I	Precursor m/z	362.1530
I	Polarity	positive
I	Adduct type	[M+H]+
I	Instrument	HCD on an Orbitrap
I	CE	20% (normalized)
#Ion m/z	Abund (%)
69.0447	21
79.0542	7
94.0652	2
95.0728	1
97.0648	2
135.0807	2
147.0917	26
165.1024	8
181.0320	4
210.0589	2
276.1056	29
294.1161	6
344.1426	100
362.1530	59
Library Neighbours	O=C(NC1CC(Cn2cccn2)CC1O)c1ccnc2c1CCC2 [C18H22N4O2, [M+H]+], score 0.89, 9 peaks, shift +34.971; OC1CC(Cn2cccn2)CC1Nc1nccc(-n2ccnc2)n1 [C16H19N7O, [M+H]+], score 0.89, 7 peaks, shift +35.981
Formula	C18H23N3O3S
Fragments	344.1426 C18H22N3O2S+, 276.1056 C15H18NO2S+, 165.1024 C9H13N2O+, 147.0917 C9H11N2+, 69.0447 C3H5N2+
Smiles	O=S(=O)(NC1CC(Cn2cccn2)CC1O)c1cccc(C2CC2)c1
